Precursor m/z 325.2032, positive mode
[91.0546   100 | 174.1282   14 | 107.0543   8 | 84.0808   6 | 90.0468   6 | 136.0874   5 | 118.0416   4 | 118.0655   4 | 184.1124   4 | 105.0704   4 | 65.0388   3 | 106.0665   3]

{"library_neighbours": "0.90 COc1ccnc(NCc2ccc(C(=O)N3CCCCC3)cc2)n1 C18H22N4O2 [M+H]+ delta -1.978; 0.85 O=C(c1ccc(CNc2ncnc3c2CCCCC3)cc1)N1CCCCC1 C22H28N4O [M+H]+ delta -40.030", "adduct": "[M+H]+", "formula": "C19H24N4O", "fragments": "184.1124 C13H14N+; 174.1282 C12H16N+; 136.0874 C7H10N3+; 118.0655 C8H8N+; 118.0416 C6H4N3+; 91.0546 C7H7+; 90.0468 C7H6+; 84.0808 C5H10N+", "smiles": "Cc1cnc(NCc2ccc(C(=O)N3CCCCC3)cc2)nc1C", "instrument": "Bruker timsTOF Pro 2", "collision_energy": "60 eV", "ccs": "181.9"}
